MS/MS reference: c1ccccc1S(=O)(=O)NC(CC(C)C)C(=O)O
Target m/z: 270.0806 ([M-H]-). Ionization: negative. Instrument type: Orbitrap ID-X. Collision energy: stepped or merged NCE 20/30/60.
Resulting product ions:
63.9617, 30
78.9726, 2
79.9803, 3
92.0497, 24
93.0337, 5
141.0003, 100
156.0112, 45
270.0786, 36
